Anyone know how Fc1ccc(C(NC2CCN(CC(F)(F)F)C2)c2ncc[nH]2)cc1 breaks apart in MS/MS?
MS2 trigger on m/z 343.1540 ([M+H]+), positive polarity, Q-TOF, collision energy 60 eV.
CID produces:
175.0671:100 174.0593:60 152.0691:21 148.0563:73 128.0501:15 121.0456:19 110.0220:14 101.0391:9
